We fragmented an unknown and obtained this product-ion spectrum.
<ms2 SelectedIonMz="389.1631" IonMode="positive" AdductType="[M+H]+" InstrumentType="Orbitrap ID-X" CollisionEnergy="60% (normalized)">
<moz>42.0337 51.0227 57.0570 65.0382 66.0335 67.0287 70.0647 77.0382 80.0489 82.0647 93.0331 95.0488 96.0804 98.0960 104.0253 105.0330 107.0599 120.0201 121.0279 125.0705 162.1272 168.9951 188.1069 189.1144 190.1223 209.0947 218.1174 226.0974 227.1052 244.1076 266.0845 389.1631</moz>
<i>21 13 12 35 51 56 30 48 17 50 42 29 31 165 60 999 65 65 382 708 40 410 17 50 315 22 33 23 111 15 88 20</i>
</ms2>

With [M+H]+ as the ion type, we get M = 389.1631 - 1.0073 = 388.1558.
Accurate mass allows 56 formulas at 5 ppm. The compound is C19H24N4O3S (-2.8 ppm, 10 rings plus double bonds).
Sub-formulas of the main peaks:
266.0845 C13H16NO3S+, loss of C6H9N3
168.9951 C7H5O3S+, loss of C12H20N4
107.0599 C6H7N2+, loss of C13H18N2O3S
105.0330 C7H5O+, loss of C12H20N4O2S; benzoyl
98.0960 C6H12N+, loss of C13H13N3O3S
82.0647 C5H8N+, loss of C14H17N3O3S
77.0382 C6H5+, loss of C13H20N4O3S; phenyl
Likely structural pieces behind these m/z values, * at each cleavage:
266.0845 *C(=O)c1cccc(S(=O)(=O)N2CCCCCC2)c1
168.9951 *C(=O)c1cccc(S(*)(=O)=O)c1
107.0599 *c1nc(C)cc(C)n1
105.0330 *C(=O)c1cccc(*)c1
Identified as Cc1cc(C)nc(NC(=O)c2cccc(S(=O)(=O)N3CCCCCC3)c2)n1 (molecular formula C19H24N4O3S).
